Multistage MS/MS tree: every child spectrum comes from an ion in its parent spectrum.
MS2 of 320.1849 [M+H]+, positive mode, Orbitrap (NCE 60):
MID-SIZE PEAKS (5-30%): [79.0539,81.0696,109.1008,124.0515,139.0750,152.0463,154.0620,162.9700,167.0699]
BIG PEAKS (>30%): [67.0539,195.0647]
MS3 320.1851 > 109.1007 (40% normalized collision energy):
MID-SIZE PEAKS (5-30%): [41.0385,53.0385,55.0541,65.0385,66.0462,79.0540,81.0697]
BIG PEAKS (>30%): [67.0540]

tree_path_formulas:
C18H26NO4+ -(C10H13NO4)-> C8H13+
Q: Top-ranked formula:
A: C18H25NO4
Q: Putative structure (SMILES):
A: COc1cc(C(=O)NCCC2=CCCCC2)cc(OC)c1OC
